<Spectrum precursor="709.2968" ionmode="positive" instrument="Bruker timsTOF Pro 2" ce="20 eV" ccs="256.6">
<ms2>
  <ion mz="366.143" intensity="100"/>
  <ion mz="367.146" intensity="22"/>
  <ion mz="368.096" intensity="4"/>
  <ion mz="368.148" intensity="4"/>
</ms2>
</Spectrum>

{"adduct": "[2M+Na]+", "formula": "C18H21N3O4", "precursor_ion": "C36H42N6NaO8+", "fragments": "366.143 C18H21N3NaO4+"}
